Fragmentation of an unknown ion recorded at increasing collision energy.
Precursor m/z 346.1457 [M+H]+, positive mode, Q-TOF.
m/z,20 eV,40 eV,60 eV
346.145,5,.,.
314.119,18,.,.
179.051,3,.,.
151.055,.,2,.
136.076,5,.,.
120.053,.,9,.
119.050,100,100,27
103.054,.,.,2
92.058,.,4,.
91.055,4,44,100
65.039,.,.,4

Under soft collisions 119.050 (C8H7O+) leads; under hard collisions 91.055 (C7H7+) leads.
FRAGMENTS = 314.119 C18H17FNO3+; 119.050 C8H7O+; 91.055 C7H7+
FORMULA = C19H20FNO4
SMILES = COC(=O)C(CNC(=O)c1ccccc1C)Cc1ccc(O)c(F)c1
NAME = methyl 2-[(3-fluoro-4-hydroxyphenyl)methyl]-3-[(2-methylphenyl)formamido]propanoate
